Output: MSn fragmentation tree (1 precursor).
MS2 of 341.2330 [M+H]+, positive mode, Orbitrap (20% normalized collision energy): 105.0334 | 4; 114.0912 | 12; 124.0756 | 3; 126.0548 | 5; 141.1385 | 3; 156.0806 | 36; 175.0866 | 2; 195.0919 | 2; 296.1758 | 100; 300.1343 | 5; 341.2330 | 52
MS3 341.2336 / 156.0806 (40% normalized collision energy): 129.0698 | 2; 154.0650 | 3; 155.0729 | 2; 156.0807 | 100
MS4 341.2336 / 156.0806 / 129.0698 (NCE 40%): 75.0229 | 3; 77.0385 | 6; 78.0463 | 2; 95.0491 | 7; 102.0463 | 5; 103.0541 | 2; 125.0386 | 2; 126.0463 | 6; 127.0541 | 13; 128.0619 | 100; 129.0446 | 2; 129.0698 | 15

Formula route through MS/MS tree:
C20H29N4O+, minus C9H19N3O gives C11H10N+, minus CHN gives C10H9+
- Best-fit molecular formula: C20H28N4O
- SMILES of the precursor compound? CN(C)C1CCCN(CC(=O)NCCc2cccc3cccnc23)C1
